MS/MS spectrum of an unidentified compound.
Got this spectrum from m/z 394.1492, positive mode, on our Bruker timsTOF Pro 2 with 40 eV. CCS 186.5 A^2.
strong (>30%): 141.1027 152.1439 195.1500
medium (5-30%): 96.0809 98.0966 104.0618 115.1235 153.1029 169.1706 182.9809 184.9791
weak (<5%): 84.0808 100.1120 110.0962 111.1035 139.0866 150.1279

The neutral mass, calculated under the [M+H]+ assumption, is 394.1492 - 1.0073 = 393.1419 Da.
The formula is C19H28BrN3O (+0.9 ppm, RDBE 7).
MS2 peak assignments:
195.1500 C11H19N2O+, loss of C8H10BrN
182.9809 C8H8Br+, loss of C11H21N3O
169.1706 C10H21N2+, loss of C9H8BrNO
153.1029 C8H13N2O+, loss of C11H16BrN
152.1439 C10H18N+, loss of C9H11BrN2O
141.1027 C7H13N2O+, loss of C12H16BrN
115.1235 C6H15N2+, loss of C13H14BrNO
98.0966 C6H12N+, loss of C13H17BrN2O
96.0809 C6H10N+, loss of C13H19BrN2O
Confirmed: CC(NC(=O)NCC1CCCN(CC2CC2)C1)c1ccccc1Br (C19H28BrN3O).
